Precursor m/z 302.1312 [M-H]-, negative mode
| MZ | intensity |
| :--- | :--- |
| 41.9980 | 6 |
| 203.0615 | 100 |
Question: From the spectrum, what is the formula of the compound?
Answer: C16H18FN3O2
Question: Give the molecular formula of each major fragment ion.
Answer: 41.9980 CNO-
Question: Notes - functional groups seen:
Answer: amide; benzene ring; pyrimidine; aryl fluoride
Question: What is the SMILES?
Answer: CC(C)CNC(=O)Cn1cnc(-c2ccc(F)cc2)cc1=O
Question: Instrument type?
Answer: Orbitrap ID-X
Question: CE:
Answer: NCE 30
